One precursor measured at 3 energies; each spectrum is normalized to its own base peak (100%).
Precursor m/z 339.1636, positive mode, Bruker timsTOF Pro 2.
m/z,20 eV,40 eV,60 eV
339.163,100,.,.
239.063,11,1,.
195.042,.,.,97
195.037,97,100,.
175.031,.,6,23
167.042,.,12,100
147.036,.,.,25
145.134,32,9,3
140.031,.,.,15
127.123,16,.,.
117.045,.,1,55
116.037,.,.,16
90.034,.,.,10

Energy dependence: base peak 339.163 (C16H21F2N4O2+) at low CE -> 167.042 (C8H5F2N2+) at high CE.
Question: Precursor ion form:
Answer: [M+H]+
Question: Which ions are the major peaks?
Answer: 195.037 C9H5F2N2O+, 167.042 C8H5F2N2+, 147.036 C8H4FN2+, 145.134 C7H17N2O+, 127.123 C7H15N2+, 117.045 C7H5N2+, 116.037 C7H4N2+
Question: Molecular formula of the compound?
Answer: C16H20F2N4O2
Question: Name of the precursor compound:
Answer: 2-{4-[2-(difluoromethyl)-1H-1,3-benzodiazole-5-carbonyl]-3-methylpiperazin-1-yl}ethan-1-ol
Question: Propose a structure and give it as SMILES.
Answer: CC1CN(CCO)CCN1C(=O)c1ccc2[nH]c(C(F)F)nc2c1
